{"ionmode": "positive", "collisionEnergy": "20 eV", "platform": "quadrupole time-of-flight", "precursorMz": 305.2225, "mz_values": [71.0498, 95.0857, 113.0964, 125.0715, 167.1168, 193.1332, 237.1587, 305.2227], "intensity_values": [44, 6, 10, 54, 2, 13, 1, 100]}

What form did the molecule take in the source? [M+H]+
Assigned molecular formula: C18H28N2O2
Structure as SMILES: CC(C)OC1CC(NCc2ccnc(OC3CCCC3)c2)C1
